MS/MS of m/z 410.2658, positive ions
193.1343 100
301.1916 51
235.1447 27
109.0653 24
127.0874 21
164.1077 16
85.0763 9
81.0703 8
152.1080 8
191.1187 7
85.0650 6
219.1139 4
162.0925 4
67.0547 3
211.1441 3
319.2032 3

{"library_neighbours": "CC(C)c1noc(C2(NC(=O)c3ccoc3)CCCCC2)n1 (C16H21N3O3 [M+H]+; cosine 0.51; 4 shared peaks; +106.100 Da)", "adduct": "[M+H]+", "neutral_mass": "409.2577", "formula": "C21H35N3O5", "fragments": "301.1916 C18H25N2O2+; 235.1447 C13H19N2O2+; 193.1343 C11H17N2O+; 164.1077 C10H14NO+; 127.0874 C6H11N2O+; 109.0653 C7H9O+; 85.0763 C4H9N2+; 81.0703 C6H9+", "smiles": "CN(C)C(=O)C1CN(C(=O)CC2(O)CCCC2)CCN1C(=O)CC1(O)CCCC1", "instrument": "Bruker timsTOF Pro 2", "collision_energy": "40 eV", "ccs": "200.3"}
